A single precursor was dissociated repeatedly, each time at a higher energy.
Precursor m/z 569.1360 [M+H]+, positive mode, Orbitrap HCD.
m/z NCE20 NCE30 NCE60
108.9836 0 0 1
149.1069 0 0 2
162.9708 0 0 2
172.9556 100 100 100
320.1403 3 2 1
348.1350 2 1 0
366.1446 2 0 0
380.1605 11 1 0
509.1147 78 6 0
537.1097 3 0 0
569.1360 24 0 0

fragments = 509.1147 C26H23Cl2N4O3+, 380.1605 C21H22N3O4+, 172.9556 C7H3Cl2O+
formula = C28H26Cl2N4O5
name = Carotegrast methyl
smiles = c1cc(Cl)c(C(=O)NC(Cc2ccc(-n3c(=O)c4cc(N(C)C)ccc4n(C)c3=O)cc2)C(=O)OC)c(Cl)c1
